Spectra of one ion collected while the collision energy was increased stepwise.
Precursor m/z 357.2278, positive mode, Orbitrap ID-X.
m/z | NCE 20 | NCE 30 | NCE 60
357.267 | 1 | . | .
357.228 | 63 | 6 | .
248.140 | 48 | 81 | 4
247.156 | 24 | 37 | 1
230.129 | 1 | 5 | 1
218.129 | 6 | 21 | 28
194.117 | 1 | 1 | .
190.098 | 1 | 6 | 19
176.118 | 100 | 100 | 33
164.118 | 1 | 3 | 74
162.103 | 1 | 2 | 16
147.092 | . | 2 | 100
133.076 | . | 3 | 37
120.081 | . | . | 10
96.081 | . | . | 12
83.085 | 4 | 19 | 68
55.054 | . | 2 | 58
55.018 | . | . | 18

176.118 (C10H14N3+) dominates at low energy and 147.092 (C9H11N2+) at high energy.
adduct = [M+H]+
fragments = 247.156 C13H19N4O+; 218.129 C12H16N3O+; 190.098 C10H12N3O+; 176.118 C10H14N3+; 164.118 C9H14N3+; 162.103 C9H12N3+; 147.092 C9H11N2+; 133.076 C8H9N2+
formula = C20H28N4O2
smiles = O=C(C1CN(C(=O)C2CCCCC2)C1)N1CCC(c2ccncn2)CC1
